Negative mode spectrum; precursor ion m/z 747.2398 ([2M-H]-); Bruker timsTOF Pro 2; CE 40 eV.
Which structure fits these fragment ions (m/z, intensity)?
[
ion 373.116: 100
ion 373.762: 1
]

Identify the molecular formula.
C20H17F3N2O2
